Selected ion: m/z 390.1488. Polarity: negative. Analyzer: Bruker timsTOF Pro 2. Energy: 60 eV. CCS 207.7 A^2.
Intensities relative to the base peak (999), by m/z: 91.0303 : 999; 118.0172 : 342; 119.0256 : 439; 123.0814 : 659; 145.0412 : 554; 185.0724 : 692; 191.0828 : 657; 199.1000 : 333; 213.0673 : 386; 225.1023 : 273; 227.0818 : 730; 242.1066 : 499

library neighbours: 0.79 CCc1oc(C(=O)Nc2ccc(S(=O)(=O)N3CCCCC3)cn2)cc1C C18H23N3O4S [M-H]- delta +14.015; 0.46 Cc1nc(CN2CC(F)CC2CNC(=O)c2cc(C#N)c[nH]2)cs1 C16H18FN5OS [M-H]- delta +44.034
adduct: [M-H]-
formula: C19H25N3O4S
precursor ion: C19H24N3O4S-
fragments: 227.0818 C13H11N2O2-, 185.0724 C11H9N2O-, 91.0303 C5H3N2-
smiles: CCc1cc(C(=O)Nc2ccc(S(=O)(=O)N3CCCCC3)cn2)oc1CC
name: 4,5-diethyl-N-[5-(piperidine-1-sulfonyl)pyridin-2-yl]furan-2-carboxamide
